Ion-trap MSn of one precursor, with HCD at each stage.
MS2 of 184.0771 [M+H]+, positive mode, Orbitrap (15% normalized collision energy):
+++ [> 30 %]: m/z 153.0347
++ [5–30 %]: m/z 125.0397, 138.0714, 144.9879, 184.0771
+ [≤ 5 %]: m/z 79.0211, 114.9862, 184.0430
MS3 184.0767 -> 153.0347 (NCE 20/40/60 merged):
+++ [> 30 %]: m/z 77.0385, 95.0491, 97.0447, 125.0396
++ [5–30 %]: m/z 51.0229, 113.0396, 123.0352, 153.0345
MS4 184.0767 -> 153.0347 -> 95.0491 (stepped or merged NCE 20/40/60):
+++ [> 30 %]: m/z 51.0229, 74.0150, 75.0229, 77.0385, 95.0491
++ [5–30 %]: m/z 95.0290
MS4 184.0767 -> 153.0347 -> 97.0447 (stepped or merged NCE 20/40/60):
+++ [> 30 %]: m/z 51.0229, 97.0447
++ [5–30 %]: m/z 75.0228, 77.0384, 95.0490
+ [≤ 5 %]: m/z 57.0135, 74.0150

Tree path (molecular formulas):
C9H11FNO2+ -(CH5N)-> C8H6FO2+ -(C2O2)-> C6H6F+
Neutral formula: C9H10FNO2. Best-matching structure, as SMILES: CNC(C(=O)O)c1ccc(F)cc1.
